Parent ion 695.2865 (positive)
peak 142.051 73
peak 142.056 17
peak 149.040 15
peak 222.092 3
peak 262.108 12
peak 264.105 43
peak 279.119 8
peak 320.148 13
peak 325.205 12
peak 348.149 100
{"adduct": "[2M+H]+", "formula": "C16H18FN5O3", "smiles": "Cc1nnnn1C(Cc1ccc(F)cc1)C(=O)N1CCC(C(=O)O)C1", "name": "1-[3-(4-fluorophenyl)-2-(5-methyl-1H-1,2,3,4-tetrazol-1-yl)propanoyl]pyrrolidine-3-carboxylic acid", "instrument": "Bruker timsTOF Pro 2", "collision_energy": "40 eV"}
